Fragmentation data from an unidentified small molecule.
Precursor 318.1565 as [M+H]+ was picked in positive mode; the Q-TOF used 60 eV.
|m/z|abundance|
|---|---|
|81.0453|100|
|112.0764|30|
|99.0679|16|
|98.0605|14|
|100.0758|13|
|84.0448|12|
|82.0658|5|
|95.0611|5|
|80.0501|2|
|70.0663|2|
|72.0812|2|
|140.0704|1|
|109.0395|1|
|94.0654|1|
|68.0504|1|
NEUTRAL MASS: 317.1488
PRECURSOR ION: C15H20N5O3+
FRAGMENTS: 112.0764 C6H10NO+; 100.0758 C5H10NO+; 98.0605 C5H8NO+; 95.0611 C5H7N2+; 84.0448 C4H6NO+; 82.0658 C5H8N+; 81.0453 C4H5N2+
DIAGNOSTIC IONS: 100.0758 = methylene-morpholinium
FORMULA: C15H19N5O3
RDBE: 9
GROUPS: amide; morpholine; pyrazole
SMILES: CC1OCCN(C(=O)Cn2cccn2)C1c1nc(C2CC2)no1
